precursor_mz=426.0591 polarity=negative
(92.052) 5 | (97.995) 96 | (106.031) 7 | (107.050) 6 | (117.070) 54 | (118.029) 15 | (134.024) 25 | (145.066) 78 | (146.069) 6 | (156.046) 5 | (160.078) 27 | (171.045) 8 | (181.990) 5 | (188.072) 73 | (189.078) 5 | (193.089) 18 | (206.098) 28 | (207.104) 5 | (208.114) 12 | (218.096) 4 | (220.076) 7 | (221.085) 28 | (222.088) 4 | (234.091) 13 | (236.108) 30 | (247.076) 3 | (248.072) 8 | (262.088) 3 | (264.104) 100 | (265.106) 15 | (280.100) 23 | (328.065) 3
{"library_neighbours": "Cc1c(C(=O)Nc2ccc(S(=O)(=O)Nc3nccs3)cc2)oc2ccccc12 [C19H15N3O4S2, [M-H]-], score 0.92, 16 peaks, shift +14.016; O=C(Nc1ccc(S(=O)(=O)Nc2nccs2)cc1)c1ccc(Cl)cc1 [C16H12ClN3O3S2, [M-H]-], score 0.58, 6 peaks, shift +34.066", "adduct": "[M-H]-", "candidate_formulas": "C20H17N3O4S2 (+0.8 ppm), C20H21Cl2FNO2P (-1.7 ppm), C12H18F4NO9P (+2.0 ppm); 259 CHNOPSFCl formulas within 10 ppm", "formula": "C20H17N3O4S2", "precursor_ion": "C20H16N3O4S2-", "smiles": "Cc1ccc2oc(C(=O)Nc3ccc(S(=O)(=O)Nc4nccs4)cc3)c(C)c2c1", "instrument": "Bruker timsTOF Pro 2", "collision_energy": "60 eV", "ccs": "212.2"}
